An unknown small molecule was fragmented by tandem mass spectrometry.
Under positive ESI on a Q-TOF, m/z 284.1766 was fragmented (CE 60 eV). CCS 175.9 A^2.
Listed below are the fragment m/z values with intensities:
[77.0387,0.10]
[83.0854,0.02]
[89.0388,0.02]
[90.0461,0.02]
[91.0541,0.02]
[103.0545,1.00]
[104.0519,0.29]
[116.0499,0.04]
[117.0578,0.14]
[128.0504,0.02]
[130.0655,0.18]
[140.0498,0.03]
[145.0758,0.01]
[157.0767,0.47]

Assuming [M+H]+, subtracting the adduct gives 284.1766 - 1.0073 = 283.1693 Da for the neutral.
Mass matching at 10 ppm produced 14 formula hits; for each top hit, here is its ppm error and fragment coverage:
C14H22FN3O2 -1.0 ppm, 56%
C17H21N3O +3.0 ppm, 86%
C7H22FN9S -3.4 ppm, 61%
C7H19F2N9O +4.5 ppm, 82%
C10H18FN9 +8.5 ppm, 66%
Looks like C17H21N3O is the answer: fragments fit, +3.0 ppm, RDBE 9.
Consistent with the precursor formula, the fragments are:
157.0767 C10H9N2+, loss of C7H13NO
140.0498 C10H6N+, loss of C7H16N2O
77.0387 C6H5+, loss of C11H17N3O; phenyl
These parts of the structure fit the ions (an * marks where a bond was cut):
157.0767 *Cc1ncc(-c2ccccc2)[nH]1
77.0387 *c1ccccc1
Structure: O=C(CC1CCCC1)NCc1ncc(-c2ccccc2)[nH]1 (C17H21N3O).
